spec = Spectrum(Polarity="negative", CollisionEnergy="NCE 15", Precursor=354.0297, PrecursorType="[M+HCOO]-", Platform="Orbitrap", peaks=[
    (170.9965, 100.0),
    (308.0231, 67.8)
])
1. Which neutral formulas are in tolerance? C13H9ClFN3O3 (-0.5 ppm), C7H17Cl2N3O4S (-0.6 ppm), C15H13Cl2NO2 (-2.7 ppm); 34 CHNOPSFCl formulas within 5 ppm
2. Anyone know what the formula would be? C13H9ClFN3O3
3. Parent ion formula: C14H10ClFN3O5-
4. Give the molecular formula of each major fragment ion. 308.0231 C13H8ClFN3O3-; 170.9965 C6H4ClN2O2-
5. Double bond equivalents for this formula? 10
6. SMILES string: O=C(Nc1ccc(F)cc1)Nc1ccc(Cl)c([N+](=O)[O-])c1
7. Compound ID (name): DTHIB
